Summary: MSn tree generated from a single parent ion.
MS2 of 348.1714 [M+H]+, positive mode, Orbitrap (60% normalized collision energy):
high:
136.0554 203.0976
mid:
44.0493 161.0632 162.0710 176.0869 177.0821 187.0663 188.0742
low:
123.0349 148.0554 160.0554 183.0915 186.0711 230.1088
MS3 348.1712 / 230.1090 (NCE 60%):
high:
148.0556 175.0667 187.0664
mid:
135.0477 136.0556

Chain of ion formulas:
C18H23FN3O3+, minus C5H10O3 gives C13H13FN3+
Formula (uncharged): C18H22FN3O3
Structure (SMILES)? Cc1c(C(C)NC(=O)C2(O)CCOCC2)cnn1-c1ccc(F)cc1
